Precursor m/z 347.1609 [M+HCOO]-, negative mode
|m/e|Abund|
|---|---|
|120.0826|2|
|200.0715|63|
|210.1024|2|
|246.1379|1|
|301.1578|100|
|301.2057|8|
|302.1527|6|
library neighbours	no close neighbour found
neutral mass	302.1630
formula	C17H22N2O3
fragments	301.1578 C17H21N2O3-, 200.0715 C12H10NO2-
neutral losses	CH2O2 (formic acid from the adduct) to 301.1578
groups	alcohol; urea; benzene ring; pyrrolidine; furan
smiles	Cc1c(C(C)NC(=O)N2CCCC2CO)oc2ccccc12
instrument	Bruker timsTOF Pro 2
collision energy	20/40/60 eV combined
ccs	186.3
